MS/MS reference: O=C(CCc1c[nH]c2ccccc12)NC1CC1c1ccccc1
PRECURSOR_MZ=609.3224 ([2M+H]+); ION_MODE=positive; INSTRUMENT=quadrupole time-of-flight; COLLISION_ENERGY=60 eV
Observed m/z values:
91.055[6.3][C7H7+] 115.054[5.2][C9H7+] 117.070[25.0][C9H9+] 130.066[100.0][C9H8N+] 134.097[46.4][C9H12N+]
135.093[3.2] 156.082[2.8][C11H10N+] 172.076[10.7][C11H10NO+]
Ion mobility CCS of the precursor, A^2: 243.7
